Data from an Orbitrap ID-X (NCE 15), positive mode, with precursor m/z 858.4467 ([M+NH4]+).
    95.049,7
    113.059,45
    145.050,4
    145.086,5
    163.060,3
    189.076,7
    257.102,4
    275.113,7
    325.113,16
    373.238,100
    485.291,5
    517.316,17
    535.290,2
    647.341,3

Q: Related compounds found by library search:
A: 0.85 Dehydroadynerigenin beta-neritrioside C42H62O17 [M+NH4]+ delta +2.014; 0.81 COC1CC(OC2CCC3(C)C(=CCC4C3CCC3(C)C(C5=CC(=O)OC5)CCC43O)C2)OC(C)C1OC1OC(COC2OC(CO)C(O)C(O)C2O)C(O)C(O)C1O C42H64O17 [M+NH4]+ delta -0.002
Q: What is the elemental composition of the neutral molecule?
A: C42H64O17
Q: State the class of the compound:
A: Carbohydrates and carbohydrate conjugates
Q: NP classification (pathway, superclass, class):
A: Terpenoids / Steroids
Q: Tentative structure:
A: OC1C(CO)OC(OCC2OC(OC3C(C)OC(OC4CCC5(C)C(CCC67CCC(C8=CC(=O)OC8)C(C)(CCC65)C7=O)C4)CC3OC)C(O)C(O)C2O)C(O)C1O
Q: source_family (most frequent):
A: Apocynaceae
